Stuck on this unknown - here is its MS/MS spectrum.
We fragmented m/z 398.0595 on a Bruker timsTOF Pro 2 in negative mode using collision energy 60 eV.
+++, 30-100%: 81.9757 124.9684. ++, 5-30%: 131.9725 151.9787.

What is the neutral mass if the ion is [M-H]-? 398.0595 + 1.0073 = 399.0668 Da.
With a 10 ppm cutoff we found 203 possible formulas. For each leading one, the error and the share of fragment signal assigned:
C11H13ClF3N7O4 -0.5 ppm, 100%
C17H13F4N3O2S +0.8 ppm, 100%
C14H17N5O5S2 -0.8 ppm, 100%
C10H13F4N9S2 -0.9 ppm, 100%
Equal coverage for C17H13F4N3O2S and C14H17N5O5S2 in the MS/MS; the formula we report is C17H13F4N3O2S (+0.8 ppm, RDBE 11).
Going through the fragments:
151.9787 C4HF3NS-, loss of C13H11FN2O2
131.9725 C4F2NS-, loss of C13H12F2N2O2
81.9757 C3NS-, loss of C14H12F4N2O2
Bond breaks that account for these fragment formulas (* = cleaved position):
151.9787 *c1nc(C(F)(F)F)cs1
81.9757 *c1csc(*)n1
Structure: c1c(-c2cccc(F)c2)noc1C(=O)NC(CC)c1nc(C(F)(F)F)cs1 (C17H13F4N3O2S).
